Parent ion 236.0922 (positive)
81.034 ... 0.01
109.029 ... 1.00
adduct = [M+H-H2O]+
formula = C12H15NO5
fragments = 109.029 C6H5O2+
groups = carboxylic acid; amide; morpholine; furan
smiles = Cc1ccoc1C(=O)N1CCOCC1CC(=O)O
instrument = Bruker timsTOF Pro 2
collision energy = 40 eV
ccs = 146.2
